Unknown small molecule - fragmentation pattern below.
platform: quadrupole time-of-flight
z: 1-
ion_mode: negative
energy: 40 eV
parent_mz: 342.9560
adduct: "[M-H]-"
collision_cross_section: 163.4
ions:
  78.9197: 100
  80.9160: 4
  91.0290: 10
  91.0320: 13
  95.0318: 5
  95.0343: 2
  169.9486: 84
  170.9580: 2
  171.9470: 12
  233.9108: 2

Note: [M-H]- assumed; M = 342.9560 + 1.0073 = 343.9633 Da.
The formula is C12H10BrFN2O2S (+0.7 ppm, RDBE 8).
Sub-formulas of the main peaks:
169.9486 C5H3BrN2-, loss of C7H6FO2S
95.0318 C6H4F-, loss of C6H5BrN2O2S
91.0290 C5H3N2-, loss of C7H6BrFO2S
78.9197 Br-, loss of C12H9FN2O2S; bromide
Structure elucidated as O=S(=O)(Cc1cccc(F)c1)Nc1ncccc1Br; its formula is C12H10BrFN2O2S.
